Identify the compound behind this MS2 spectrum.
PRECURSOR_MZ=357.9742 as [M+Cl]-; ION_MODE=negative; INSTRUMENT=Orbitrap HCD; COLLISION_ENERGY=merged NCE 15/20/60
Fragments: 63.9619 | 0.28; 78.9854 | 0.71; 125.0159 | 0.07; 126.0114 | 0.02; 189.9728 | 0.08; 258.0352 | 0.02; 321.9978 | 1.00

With [M+Cl]- as the ion type, we get M = 357.9742 - 34.9694 = 323.0048.
Considering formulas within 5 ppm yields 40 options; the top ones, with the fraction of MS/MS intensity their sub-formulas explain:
C9H10FN3O5S2 +0.6 ppm, 100%
C9H7F6NO3S -0.9 ppm, 100%
C10H14NO5PS2 -0.9 ppm, 100%
C17H6FNO3S -1.4 ppm, 100%
C11H14ClNO4S2 -1.5 ppm, 100%
Both C11H14ClNO4S2 and C9H10FN3O5S2 account for the product ions equally. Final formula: C11H14ClNO4S2 (-1.5 ppm, RDBE 5).
So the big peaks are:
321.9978 C11H13ClNO4S2-, loss of hydrogen chloride (ClH)
189.9728 C6H5ClNO2S-, loss of C5H9ClO2S
78.9854 CH3O2S-, loss of C10H11Cl2NO2S
63.9619 O2S-, loss of C11H14Cl2NO2S
Q: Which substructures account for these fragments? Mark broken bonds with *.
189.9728 *NS(=O)(=O)c1ccc(Cl)cc1
The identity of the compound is c1cc(Cl)ccc1S(=O)(=O)NC1(C)CCS(=O)(=O)C1, formula C11H14ClNO4S2.
